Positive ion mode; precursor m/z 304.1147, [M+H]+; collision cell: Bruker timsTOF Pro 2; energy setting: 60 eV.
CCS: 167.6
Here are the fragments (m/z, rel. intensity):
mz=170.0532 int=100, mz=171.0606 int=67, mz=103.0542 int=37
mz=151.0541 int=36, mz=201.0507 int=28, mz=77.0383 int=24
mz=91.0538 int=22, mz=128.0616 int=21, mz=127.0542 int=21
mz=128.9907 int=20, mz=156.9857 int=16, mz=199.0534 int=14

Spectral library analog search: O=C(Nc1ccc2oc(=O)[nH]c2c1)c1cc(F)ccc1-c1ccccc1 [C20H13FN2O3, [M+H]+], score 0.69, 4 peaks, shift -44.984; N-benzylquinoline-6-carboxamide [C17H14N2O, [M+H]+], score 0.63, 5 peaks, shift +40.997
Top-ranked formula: C17H15F2NO2
Which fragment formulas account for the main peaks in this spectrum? 201.0507 C13H7F2+; 171.0606 C12H8F+; 170.0532 C12H7F+; 103.0542 C8H7+; 77.0383 C6H5+
Unsaturation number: 10
Functional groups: amide, benzene ring, aryl fluoride
Structure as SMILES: O=C(NC1CC1)C(Oc1ccc(F)c(F)c1)c1ccccc1
